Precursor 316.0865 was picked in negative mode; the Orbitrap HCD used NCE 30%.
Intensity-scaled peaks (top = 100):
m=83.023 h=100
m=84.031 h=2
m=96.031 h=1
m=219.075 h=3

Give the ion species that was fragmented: [M-H]-
Chemical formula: C14H15N5O2S
The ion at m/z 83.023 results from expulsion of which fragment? C13H13O2S
Which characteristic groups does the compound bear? methoxy, benzene ring, thiophene
Canonical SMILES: COc1cc(CNc2nn[nH]n2)ccc1OCc1cccs1
Proposed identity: N-[[3-methoxy-4-(thiophen-2-ylmethoxy)phenyl]methyl]-2H-tetrazol-5-amine
